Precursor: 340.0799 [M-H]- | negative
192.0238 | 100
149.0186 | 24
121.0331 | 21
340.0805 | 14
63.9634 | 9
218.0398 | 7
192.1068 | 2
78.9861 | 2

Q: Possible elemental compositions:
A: C13H19Cl2F2N3O (-0.4 ppm), C14H19N3O3S2 (+1.2 ppm), C11H12FN7O5 (-3.6 ppm), C25H11NO (+9.1 ppm); 80 CHNOPSFCl formulas within 10 ppm
Q: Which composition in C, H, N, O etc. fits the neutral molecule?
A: C14H19N3O3S2
Q: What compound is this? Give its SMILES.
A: C(C)(C)(C)S(=O)(=O)CCNC(=O)c1cc(-c2cccs2)n[nH]1
Q: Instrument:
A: Bruker timsTOF Pro 2
Q: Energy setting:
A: 20/40/60 eV combined
Q: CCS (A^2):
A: 184.3
